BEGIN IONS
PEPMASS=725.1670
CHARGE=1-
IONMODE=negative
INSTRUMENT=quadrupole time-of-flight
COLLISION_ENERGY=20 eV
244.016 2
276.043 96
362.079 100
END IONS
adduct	[2M-H]-
formula	C18H18ClNO5
precursor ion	C36H35Cl2N2O10-
name	4-[4-(2-chloro-6-methoxybenzamido)phenoxy]butanoic acid
smiles	COc1cccc(Cl)c1C(=O)Nc1ccc(OCCCC(=O)O)cc1
